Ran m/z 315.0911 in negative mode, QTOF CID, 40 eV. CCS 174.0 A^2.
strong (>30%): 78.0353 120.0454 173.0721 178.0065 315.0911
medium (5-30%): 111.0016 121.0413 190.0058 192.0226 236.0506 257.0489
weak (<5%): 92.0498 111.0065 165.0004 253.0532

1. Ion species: [M-H]-
2. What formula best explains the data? C17H17ClN2O2
3. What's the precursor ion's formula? C17H16ClN2O2-
4. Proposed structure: n1cccc(C(=O)NC2(c3ccc(Cl)cc3)CCOCC2)c1
